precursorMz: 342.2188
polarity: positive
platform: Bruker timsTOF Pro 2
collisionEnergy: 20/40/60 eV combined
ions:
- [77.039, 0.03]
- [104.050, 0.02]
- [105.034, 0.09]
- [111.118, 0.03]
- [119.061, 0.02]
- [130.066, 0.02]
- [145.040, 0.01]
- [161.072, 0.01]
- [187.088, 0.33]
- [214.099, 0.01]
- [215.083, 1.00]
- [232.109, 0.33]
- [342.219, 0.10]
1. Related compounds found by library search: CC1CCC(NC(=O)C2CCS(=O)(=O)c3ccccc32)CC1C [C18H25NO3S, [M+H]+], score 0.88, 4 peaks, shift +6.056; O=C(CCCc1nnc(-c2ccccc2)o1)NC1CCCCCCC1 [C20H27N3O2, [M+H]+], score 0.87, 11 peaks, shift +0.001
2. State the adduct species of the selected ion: [M+H]+
3. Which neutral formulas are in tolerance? C17H28FN3O3 (+0.2 ppm), C20H27N3O2 (+3.5 ppm), C15H28ClN7 (+6.0 ppm); 28 CHNOPSFCl formulas within 10 ppm
4. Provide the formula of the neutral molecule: C20H27N3O2
5. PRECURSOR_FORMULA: C20H28N3O2+
6. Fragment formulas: 232.109 C12H14N3O2+, 215.083 C12H11N2O2+, 187.088 C11H11N2O+
7. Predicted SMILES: CC1CCC(C)(NC(=O)CCCc2nnc(-c3ccccc3)o2)CC1
